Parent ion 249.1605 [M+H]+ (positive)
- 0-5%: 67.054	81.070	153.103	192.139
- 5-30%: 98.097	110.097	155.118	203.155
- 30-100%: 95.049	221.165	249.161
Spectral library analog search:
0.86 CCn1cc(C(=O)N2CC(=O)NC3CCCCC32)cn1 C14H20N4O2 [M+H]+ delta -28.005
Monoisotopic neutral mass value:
248.1525
Formula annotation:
C14H20N2O2
Determine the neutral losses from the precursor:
CO (carbon monoxide) to 221.165
Calc. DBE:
6
Assigned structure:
O=C1CN(C(=O)C2=CCCC2)C2CCCCC2N1
Instrument:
Bruker timsTOF Pro 2
Which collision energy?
20 eV
CCS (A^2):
159.4
